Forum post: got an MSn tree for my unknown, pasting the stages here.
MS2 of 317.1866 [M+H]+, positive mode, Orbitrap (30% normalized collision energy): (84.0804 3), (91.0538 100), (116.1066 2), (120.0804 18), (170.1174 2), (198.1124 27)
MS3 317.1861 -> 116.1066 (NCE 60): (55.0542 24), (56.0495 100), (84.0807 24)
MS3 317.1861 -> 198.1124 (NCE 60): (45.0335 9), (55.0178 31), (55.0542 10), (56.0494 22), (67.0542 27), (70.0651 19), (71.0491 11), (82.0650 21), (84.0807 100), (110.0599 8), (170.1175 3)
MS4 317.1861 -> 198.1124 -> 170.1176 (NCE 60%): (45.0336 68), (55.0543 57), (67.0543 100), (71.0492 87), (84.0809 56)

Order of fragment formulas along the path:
C18H25N2O3+ -(C12H11NO2)-> C6H14NO+
C18H25N2O3+ -(C8H9N)-> C10H16NO3+ -(CO)-> C9H16NO2+
FORMULA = C18H24N2O3
SMILES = COC1CCCN(C(=O)C2CC(=O)N(Cc3ccccc3)C2)C1
